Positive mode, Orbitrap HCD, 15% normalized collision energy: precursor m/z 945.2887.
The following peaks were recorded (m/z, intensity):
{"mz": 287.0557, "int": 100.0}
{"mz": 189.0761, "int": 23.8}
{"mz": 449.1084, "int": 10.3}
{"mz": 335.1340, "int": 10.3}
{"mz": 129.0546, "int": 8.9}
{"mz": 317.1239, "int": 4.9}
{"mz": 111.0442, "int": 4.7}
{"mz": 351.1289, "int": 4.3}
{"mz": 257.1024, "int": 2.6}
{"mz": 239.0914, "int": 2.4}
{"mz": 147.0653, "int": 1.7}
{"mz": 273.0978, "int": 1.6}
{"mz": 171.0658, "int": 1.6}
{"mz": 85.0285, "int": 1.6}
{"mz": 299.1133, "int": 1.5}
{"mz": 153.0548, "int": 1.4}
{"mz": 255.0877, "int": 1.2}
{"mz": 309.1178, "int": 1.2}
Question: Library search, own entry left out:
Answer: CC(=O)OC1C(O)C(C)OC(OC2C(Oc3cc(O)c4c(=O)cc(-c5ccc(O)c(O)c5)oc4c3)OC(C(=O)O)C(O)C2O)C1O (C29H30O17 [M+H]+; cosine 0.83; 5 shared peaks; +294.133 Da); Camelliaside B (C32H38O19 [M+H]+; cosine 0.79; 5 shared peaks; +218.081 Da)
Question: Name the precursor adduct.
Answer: [M+H]+
Question: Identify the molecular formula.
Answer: C41H52O25
Question: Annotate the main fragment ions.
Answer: 449.1084 C21H21O11+; 189.0761 C8H13O5+; 129.0546 C6H9O3+; 111.0442 C6H7O2+
Question: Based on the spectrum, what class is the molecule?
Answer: Phenylpropanoids and polyketides > Flavonoids > Flavonoid glycosides
Question: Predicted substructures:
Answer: ester, phenol, alcohol, glycoside, benzene ring
Question: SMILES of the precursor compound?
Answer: CC(=O)OC1C(C)OC(OC2C(Oc3c(-c4ccc(O)cc4)oc4cc(OC5OC(CO)C(O)C(O)C5O)cc(O)c4c3=O)OC(COC3OC(C)C(O)C(O)C3O)C(O)C2O)C(O)C1O
